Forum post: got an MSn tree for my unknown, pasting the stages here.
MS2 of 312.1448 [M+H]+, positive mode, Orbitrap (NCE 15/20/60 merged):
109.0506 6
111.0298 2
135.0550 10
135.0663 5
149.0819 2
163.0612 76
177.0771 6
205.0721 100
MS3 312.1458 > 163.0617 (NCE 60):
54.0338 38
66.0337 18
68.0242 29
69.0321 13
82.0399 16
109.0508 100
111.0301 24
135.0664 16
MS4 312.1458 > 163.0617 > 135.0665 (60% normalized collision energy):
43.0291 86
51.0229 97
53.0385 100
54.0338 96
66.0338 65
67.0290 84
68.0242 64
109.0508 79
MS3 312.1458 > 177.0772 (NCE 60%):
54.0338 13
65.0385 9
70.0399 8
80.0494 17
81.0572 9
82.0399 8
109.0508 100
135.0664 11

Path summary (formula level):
C16H18N5O2+ -(C9H11NO)-> C7H7N4O+ -(CO)-> C6H7N4+
C16H18N5O2+ -(C8H9NO)-> C8H9N4O+
Which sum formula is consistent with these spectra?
C16H17N5O2
Elucidated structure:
Cc1nc2nc[nH]n2c(=O)c1CCC(=O)Nc1ccc(C)cc1
